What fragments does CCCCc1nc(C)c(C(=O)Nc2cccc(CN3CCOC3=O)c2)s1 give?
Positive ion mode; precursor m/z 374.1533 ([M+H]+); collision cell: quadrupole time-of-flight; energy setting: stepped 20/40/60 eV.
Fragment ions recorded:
374.1544 999
287.1220 336
212.1016 95
182.0640 151
156.0846 229
154.0691 171
132.0451 983
113.0299 129
CCS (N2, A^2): 182.7
